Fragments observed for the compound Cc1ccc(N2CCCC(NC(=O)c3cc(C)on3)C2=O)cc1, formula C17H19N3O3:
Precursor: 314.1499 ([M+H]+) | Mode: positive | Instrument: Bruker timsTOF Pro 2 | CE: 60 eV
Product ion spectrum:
strong (>30%): 91.0546 110.0241 118.0655 160.1127
medium (5-30%): 117.0578 120.0813 130.0655 131.0721 132.0802 143.0733 144.0811 145.0887 158.0968
weak (<5%): 65.0391 105.0703 106.0653
CCS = 175.7
